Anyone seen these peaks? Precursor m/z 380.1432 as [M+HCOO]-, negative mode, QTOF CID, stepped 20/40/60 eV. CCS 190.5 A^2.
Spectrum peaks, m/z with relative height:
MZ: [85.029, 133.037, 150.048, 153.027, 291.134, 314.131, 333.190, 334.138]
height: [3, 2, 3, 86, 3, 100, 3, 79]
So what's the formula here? C17H19F2N3O2. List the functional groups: amide, aniline nitrogen, nitrile, benzene ring, piperidine, aryl fluoride. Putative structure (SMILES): N#Cc1cc(F)c(N2CCC(C3OCCC3C(N)=O)CC2)c(F)c1.
